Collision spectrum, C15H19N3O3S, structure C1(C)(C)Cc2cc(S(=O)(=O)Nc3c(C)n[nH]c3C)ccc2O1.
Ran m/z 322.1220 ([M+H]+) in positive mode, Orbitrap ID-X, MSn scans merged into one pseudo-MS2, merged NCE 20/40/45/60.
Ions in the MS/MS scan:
mz,intensity
322.122,40
195.047,100
146.073,13
131.049,14
125.006,13
111.079,12
110.071,26
97.011,42
70.052,46
53.039,12
43.042,23
42.034,93
